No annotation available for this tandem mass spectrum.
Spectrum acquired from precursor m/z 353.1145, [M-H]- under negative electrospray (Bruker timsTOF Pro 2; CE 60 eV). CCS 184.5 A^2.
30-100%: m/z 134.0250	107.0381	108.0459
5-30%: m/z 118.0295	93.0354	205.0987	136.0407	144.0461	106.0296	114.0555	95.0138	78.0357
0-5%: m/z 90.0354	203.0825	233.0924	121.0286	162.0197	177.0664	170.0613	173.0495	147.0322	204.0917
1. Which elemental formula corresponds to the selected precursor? C19H17N2O5-
2. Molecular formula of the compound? C19H18N2O5
3. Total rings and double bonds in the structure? 12
4. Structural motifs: amide, phenol, benzene ring, pyrrolidine
5. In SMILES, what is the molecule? O=C(Nc1ccc2c(c1)OCO2)C1CCCN1C(=O)c1ccccc1O
